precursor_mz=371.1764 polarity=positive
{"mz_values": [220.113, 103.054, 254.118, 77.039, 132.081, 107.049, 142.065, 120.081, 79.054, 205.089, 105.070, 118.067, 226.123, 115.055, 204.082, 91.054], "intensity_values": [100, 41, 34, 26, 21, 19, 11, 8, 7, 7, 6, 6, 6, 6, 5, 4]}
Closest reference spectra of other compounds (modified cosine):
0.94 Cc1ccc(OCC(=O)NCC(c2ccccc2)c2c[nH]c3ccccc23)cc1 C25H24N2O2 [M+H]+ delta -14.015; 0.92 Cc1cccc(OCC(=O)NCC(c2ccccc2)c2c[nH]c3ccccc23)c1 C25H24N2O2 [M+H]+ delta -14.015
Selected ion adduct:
[M+H]+
Which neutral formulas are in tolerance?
C15H31ClN2O4S (-0.5 ppm), C23H27ClO2 (-2.3 ppm), C24H22N2O2 (+2.7 ppm), C16H26N4O4S (+4.4 ppm), C9H20F6N8O (+7.3 ppm); 73 CHNOPSFCl formulas within 10 ppm
Candidate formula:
C24H22N2O2
What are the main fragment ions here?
254.118 C16H16NO2+; 220.113 C16H14N+; 142.065 C10H8N+; 132.081 C9H10N+; 120.081 C8H10N+; 107.049 C7H7O+; 103.054 C8H7+; 77.039 C6H5+
Identify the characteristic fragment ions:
77.039 = phenyl
Any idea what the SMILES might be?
O=C(COc1ccccc1)NCC(c1ccccc1)c1c[nH]c2ccccc12
Identify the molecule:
N-[2-(1H-indol-3-yl)-2-phenylethyl]-2-phenoxyacetamide
MS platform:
Bruker timsTOF Pro 2
Energy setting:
stepped 20/40/60 eV
CCS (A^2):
191.0
